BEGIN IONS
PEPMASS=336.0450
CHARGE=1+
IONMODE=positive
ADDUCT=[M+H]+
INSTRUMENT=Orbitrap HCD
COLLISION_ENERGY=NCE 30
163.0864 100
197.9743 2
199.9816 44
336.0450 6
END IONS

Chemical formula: C13H14BrN5O
Elucidated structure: O=c1cc(C2CC2)ncn1CCNc1ncc(Br)cn1
